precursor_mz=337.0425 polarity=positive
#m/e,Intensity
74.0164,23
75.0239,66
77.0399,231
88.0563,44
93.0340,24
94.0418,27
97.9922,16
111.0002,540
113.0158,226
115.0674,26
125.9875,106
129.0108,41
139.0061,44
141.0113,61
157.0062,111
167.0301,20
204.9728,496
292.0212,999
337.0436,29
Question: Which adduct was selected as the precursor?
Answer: [M+H]+
Question: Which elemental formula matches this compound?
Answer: C12H14ClFN2O4S
Question: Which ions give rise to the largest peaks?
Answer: 292.0212 C11H12ClFNO3S+; 113.0158 C6H6Cl+; 88.0563 C4H7FN+
Question: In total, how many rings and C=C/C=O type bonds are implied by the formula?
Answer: 6
Question: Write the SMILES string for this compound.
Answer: c1(OC)ccc(Cl)cc1S(=O)(=O)N1CC(F)CC1C(N)=O
Question: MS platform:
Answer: Bruker timsTOF Pro 2
Question: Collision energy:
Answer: stepped 20/40/60 eV
Question: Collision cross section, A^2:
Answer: 166.1
